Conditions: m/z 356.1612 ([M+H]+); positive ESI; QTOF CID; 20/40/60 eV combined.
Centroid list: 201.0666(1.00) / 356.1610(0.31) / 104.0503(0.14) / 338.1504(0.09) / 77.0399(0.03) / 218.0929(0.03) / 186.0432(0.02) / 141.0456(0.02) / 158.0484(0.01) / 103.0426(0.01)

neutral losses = H2O (water) to 338.1504
formula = C19H21N3O4
smiles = COc1cn(-c2ccccc2)nc1C(=O)N1CCC2(CC1)CC2C(=O)O
